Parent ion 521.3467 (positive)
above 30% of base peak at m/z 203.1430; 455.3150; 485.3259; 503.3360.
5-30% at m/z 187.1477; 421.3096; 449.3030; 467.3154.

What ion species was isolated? [M+H]+. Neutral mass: 520.3400. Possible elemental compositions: C21H45ClF4N8 (+0.5 ppm), C30H48O7 (-1.1 ppm), C22H46FN8O3P (-3.9 ppm); 51 CHNOPSFCl formulas within 5 ppm. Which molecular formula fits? C30H48O7. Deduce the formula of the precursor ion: C30H49O7+. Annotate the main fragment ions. 503.3360 C30H47O6+; 485.3259 C30H45O5+; 455.3150 C29H43O4+; 203.1430 C14H19O+; 187.1477 C14H19+. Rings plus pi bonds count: 7. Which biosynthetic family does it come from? Terpenoids; Triterpenoids; Oleanane triterpenoids. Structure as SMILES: CC1(C)CCC2(C(=O)O)C(O)CC3(C)C(=CCC4C5(C)CC(O)C(O)C(CO)(CO)C5CCC43C)C2C1. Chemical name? Platicodigenin. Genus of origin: Platycodon. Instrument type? Orbitrap ID-X. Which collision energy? NCE 20%.
